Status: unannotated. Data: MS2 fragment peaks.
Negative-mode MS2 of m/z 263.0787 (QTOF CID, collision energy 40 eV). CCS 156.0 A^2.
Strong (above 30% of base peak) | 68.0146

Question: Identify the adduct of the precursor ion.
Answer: [M-H]-
Question: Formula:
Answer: C11H12N4O4
Question: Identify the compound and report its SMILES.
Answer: O=C(c1ccon1)N1CCCC(c2n[nH]c(=O)o2)C1
